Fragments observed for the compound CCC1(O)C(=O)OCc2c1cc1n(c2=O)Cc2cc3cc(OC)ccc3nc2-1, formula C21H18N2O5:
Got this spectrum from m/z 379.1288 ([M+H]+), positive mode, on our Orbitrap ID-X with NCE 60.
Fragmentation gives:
m/z                  RelativeIntensity    annotation
--------------------------------------------------------------
198.0778             0.60
249.1016             0.65                 C16H13N2O+
250.1093             1.00
251.1170             0.46                 C16H15N2O+
278.1046             0.54                 C17H14N2O2+
279.1123             0.90                 C17H15N2O2+
292.1202             0.44                 C18H16N2O2+
335.1383             0.62                 C20H19N2O3+
